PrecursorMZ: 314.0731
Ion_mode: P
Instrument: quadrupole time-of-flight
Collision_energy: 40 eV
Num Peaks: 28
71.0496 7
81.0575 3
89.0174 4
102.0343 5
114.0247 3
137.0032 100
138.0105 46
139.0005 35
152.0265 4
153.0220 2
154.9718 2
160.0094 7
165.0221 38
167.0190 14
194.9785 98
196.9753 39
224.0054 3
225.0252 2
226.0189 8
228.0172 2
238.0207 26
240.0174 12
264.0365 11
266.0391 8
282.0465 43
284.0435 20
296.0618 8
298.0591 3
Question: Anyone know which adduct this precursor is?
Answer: [M+H]+
Question: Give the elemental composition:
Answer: C13H16ClN3O2S
Question: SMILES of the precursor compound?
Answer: COCC(O)CN(C)c1nnc(-c2ccccc2Cl)s1
